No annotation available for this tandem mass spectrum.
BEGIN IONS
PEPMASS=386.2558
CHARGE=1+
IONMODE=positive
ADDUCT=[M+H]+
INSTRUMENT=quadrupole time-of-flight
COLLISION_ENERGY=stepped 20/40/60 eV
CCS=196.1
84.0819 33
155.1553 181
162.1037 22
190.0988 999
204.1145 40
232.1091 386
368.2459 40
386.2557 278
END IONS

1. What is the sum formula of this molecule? C21H31N5O2
2. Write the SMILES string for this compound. Cc1nn(C)c2[nH]c(=O)c(CCC(=O)N3CCC(CN4CCCC4)C3)c(C)c12
